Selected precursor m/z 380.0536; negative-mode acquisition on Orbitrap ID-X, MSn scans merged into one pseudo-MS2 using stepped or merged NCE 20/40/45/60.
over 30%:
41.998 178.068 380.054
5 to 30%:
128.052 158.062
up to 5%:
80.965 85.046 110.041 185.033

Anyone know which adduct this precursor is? [M-H]-
What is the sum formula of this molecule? C15H18ClF2NO4S
Can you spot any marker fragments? 41.998 = cyanate
Total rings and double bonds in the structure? 6
Compound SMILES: O=C(NS(=O)(=O)CCc1cccc(Cl)c1)C(F)(F)C1CCOCC1
